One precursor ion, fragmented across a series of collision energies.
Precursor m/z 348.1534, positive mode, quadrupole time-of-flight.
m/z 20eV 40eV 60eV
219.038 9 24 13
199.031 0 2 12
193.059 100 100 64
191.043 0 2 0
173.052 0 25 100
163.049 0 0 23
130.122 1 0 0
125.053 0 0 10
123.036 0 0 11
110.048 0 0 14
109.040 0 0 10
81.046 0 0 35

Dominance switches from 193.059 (C7H8F3N2O+) to 173.052 (C7H7F2N2O+) across the collision energy range.
1. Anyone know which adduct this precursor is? [M+H]+
2. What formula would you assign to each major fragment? 219.038 C8H6F3N2O2+; 199.031 C8H5F2N2O2+; 193.059 C7H8F3N2O+; 173.052 C7H7F2N2O+; 163.049 C6H6F3N2+; 109.040 C5H5N2O+
3. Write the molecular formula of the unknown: C15H20F3N3O3
4. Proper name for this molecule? 1-[1-(oxan-4-yl)ethyl]-3-[2-oxo-1-(2,2,2-trifluoroethyl)-1,2-dihydropyridin-3-yl]urea
5. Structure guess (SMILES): CC(NC(=O)Nc1cccn(CC(F)(F)F)c1=O)C1CCOCC1
